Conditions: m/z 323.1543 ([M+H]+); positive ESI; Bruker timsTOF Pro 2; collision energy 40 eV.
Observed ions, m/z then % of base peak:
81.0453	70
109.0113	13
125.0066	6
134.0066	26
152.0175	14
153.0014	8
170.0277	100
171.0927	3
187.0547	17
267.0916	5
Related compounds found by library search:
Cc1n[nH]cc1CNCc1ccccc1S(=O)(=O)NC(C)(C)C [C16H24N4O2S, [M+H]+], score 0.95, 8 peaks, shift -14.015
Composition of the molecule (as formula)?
C15H22N4O2S
Give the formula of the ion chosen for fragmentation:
C15H23N4O2S+
Resolved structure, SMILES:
CC(C)(C)NS(=O)(=O)c1ccccc1CNCc1cc[nH]n1
